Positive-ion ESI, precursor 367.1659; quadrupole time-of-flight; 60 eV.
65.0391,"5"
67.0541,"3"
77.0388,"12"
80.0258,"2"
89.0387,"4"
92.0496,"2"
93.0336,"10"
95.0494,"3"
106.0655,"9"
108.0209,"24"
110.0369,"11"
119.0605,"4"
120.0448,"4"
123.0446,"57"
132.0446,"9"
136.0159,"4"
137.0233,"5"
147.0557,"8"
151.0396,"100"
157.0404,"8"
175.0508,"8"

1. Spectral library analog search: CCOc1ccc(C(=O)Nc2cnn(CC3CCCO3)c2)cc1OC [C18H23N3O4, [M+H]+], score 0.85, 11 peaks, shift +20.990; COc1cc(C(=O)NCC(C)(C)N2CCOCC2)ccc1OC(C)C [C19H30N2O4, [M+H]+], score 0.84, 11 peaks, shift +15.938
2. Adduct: [M+H]+
3. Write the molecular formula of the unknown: C21H22N2O4
4. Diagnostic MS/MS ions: 77.0388 = phenyl
5. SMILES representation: COc1cc(C(=O)Nc2ccc3c(c2)C(=O)NC3)ccc1OC1CCCC1
